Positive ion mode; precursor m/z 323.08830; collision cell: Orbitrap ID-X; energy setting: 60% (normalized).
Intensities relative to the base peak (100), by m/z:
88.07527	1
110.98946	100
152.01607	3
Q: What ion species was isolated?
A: [M+H]+
Q: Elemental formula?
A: C15H18N2O2S2
Q: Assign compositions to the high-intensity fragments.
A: 110.98946 C5H3OS+
Q: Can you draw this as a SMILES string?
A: O=C(NCC(c1cccs1)N1CCOCC1)c1cccs1
